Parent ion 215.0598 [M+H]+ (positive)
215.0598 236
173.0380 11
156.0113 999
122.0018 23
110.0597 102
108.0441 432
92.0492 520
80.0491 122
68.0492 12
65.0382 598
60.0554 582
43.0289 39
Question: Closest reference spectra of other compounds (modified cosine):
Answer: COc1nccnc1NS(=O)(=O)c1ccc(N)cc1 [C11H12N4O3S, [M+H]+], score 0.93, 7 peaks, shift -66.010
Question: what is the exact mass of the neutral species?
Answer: 214.0524
Question: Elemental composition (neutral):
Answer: C7H10N4O2S
Question: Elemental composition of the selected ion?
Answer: C7H11N4O2S+
Question: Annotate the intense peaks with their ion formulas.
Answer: 156.0113 C6H6NO2S+, 92.0492 C6H6N+, 60.0554 CH6N3+, 43.0289 CH3N2+
Question: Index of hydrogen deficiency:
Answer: 5
Question: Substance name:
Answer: sulfaguanidine
Question: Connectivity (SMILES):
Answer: NC(N)=NS(=O)(=O)c1ccc(N)cc1
Question: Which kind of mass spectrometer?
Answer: Orbitrap ID-X
Question: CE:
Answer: stepped or merged NCE 20/30/60
